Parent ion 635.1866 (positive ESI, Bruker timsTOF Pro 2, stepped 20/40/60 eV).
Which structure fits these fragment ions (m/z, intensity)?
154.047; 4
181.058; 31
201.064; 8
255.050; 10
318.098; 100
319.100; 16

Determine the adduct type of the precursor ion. [2M+H]+
What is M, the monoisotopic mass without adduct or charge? 317.0900
Anyone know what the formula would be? C12H11F4N5O
Ion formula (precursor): C24H23F8N10O2+
Suggested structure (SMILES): O=C(NCCF)Nc1cn(-c2ccccc2C(F)(F)F)nn1
